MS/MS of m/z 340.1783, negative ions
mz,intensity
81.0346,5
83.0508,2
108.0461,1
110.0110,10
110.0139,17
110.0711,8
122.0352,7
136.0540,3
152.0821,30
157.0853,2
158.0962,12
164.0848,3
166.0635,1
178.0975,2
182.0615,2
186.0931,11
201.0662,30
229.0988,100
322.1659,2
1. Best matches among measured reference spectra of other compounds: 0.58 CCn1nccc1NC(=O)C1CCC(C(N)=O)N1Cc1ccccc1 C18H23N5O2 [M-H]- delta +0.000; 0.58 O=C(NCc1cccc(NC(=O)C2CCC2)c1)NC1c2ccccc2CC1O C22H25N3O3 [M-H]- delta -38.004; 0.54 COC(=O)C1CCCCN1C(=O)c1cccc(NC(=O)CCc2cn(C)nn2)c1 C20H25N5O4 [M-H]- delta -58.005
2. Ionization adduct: [M-H]-
3. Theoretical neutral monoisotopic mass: 341.1852
4. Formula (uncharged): C18H23N5O2
5. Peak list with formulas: 229.0988 C13H13N2O2-, 201.0662 C11H9N2O2-, 186.0931 C12H12NO-, 158.0962 C11H12N-, 152.0821 C7H10N3O-
6. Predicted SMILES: c1ccc(CN2C(C(N)=O)CCC2C(=O)Nc2cnn(C)c2C)cc1
7. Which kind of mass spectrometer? Bruker timsTOF Pro 2
8. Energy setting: 40 eV
9. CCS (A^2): 187.8
